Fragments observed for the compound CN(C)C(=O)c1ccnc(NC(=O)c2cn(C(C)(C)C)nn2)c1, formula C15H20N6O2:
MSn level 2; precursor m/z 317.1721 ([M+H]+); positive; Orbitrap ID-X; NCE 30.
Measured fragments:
176.0820 100
58.0288 85
233.1036 63
114.0914 59
205.1086 34
206.0926 22
57.0699 19
192.0768 10
261.1096 10
206.0563 6
178.0976 4
166.0976 2
